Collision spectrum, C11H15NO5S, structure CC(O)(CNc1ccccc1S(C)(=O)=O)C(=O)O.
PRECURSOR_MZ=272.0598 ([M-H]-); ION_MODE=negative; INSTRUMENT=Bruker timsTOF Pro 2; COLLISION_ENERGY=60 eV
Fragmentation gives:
Big peaks: 78.986 [CH3O2S-]	90.035 [C6H4N-]	91.043 [C6H5N-]	107.038. Mid-size peaks: 63.963 [O2S-]	114.035	129.059 [C9H7N-]	155.005 [C6H5NO2S-]	170.027 [C7H8NO2S-]. Small peaks: 116.051.
